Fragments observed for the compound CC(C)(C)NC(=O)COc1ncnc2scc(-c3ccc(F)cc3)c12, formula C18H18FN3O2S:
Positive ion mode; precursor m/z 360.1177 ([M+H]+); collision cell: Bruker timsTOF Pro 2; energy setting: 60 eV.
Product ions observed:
+++ (above 30% of base peak): 229.0241, 158.0405, 202.0126, 204.0288 | ++ (5-30%): 185.0517, 247.0336, 220.0231, 165.0177, 133.0453, 231.0393, 177.0172, 187.0433
CCS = 188.2
